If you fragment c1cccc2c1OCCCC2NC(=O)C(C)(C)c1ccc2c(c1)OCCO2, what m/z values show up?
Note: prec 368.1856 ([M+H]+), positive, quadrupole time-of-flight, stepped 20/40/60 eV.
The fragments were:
77.0390:2 91.0549:41 107.0498:18 117.0703:2 119.0863:14 128.0624:2 129.0705:3 132.0576:8 137.0605:4 147.0813:100 149.0605:14 177.0918:86 222.1130:65 368.1862:14
